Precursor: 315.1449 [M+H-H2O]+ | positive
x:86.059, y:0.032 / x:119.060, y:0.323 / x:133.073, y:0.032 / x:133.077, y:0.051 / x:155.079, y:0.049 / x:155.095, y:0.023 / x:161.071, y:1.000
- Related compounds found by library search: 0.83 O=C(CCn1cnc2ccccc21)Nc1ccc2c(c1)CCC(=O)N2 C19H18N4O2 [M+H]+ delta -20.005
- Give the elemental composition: C16H20N4O4
- State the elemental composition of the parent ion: C16H19N4O3+
- Compound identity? 4-acetyl-N-[2-(2-oxo-2,3-dihydro-1H-1,3-benzodiazol-1-yl)ethyl]morpholine-3-carboxamide
- Structural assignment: CC(=O)N1CCOCC1C(=O)NCCn1c(=O)[nH]c2ccccc21
- Instrument: Bruker timsTOF Pro 2
- CE: 40 eV
- Collision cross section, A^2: 165.5
